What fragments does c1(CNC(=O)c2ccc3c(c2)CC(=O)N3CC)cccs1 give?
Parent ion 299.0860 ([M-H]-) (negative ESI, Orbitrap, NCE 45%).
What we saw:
strong (>30%): 132.0446 160.0758 271.0534 299.0844
medium (5-30%): 41.9980 131.0371 159.0682 270.0462
